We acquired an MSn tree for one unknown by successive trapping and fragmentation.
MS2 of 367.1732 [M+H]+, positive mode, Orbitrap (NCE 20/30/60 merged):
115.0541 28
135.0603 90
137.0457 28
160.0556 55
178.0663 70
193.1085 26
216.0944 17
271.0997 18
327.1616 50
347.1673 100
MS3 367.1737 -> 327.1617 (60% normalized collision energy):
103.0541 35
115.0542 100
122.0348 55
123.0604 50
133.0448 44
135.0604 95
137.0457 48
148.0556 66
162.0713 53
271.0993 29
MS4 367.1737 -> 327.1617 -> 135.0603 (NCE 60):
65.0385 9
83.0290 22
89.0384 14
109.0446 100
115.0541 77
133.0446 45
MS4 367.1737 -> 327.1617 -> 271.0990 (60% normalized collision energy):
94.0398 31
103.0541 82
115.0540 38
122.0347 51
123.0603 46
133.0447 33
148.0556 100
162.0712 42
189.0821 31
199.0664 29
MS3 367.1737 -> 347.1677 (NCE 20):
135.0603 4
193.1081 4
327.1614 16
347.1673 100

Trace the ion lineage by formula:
C18H22F3N4O+ -(F2H2)-> C18H20FN4O+ -(C9H12N4O)-> C9H8F+
C18H22F3N4O+ -(F2H2)-> C18H20FN4O+ -(C4H8)-> C14H12FN4O+
C18H22F3N4O+ -(FH)-> C18H21F2N4O+
1. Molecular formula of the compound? C18H21F3N4O
2. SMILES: CC(C)Cn1ncc(NC(=O)N2CCc3cc(F)ccc3C2)c1C(F)F
